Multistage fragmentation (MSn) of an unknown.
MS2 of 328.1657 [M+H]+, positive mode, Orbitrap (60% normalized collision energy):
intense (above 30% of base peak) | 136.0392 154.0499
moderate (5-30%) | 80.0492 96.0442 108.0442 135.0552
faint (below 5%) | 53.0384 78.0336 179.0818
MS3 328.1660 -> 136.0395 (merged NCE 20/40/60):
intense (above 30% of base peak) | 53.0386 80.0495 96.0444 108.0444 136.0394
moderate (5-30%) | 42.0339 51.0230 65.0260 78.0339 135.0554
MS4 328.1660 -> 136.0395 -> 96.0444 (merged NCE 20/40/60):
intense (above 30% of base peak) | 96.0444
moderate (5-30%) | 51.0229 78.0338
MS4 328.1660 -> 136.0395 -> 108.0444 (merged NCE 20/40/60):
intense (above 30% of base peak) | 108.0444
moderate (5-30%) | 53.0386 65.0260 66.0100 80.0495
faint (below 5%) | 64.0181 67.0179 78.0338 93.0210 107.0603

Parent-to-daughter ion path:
C18H22N3O3+ -(C11H16N2O)-> C7H6NO2+ -(C2O)-> C5H6NO+
C18H22N3O3+ -(C11H16N2O)-> C7H6NO2+ -(CO)-> C6H6NO+
Question: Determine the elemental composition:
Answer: C18H21N3O3
Question: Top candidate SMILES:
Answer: COc1ccccc1N1CCN(C(=O)c2cccn(C)c2=O)CC1
